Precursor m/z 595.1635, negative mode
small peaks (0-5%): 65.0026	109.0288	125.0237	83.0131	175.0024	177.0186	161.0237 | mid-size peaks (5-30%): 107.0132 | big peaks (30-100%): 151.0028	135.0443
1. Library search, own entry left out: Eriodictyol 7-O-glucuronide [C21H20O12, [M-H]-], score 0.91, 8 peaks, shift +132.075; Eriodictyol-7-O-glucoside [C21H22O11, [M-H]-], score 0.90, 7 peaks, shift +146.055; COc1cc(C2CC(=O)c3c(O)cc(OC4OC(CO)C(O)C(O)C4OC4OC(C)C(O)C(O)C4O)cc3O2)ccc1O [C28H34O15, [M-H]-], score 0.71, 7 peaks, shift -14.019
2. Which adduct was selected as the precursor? [M-H]-
3. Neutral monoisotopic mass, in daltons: 596.1741
4. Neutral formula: C27H32O15
5. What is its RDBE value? 12
6. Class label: Flavonoids
7. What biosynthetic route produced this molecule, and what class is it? Shikimates and Phenylpropanoids / Flavonoids / Flavanones
8. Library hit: Neoeriocitrin
9. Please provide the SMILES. CC1OC(OC2C(Oc3cc(O)c4c(c3)OC(c3ccc(O)c(O)c3)CC4=O)OC(CO)C(O)C2O)C(O)C(O)C1O
10. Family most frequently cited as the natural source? Rutaceae
11. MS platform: Orbitrap ID-X
12. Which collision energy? NCE 60
